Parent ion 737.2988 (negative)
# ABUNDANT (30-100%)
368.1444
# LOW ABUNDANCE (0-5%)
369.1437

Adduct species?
[2M-H]-
Give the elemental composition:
C17H24FN3O3S
MS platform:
Bruker timsTOF Pro 2
Which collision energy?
20 eV
CCS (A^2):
266.5
